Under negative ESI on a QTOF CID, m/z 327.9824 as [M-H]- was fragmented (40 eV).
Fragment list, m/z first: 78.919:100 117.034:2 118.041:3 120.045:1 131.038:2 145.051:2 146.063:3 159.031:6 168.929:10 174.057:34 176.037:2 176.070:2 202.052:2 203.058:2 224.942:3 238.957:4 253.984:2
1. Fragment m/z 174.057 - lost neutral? C2H3BrO3
2. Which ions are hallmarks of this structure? 78.919 = bromide
3. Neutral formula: C12H12BrNO5
4. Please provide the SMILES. CC(C(=O)O)N(C)C(=O)c1cc(Br)c2c(c1)OCO2
